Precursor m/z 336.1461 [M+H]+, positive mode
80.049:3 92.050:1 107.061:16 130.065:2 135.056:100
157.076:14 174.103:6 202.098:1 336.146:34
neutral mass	335.1382
formula	C18H17N5O2
smiles	Cc1ccncc1NC(=O)C(=O)NCc1cccc(-n2cccn2)c1
instrument	Bruker timsTOF Pro 2
collision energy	20/40/60 eV combined
ccs	172.3
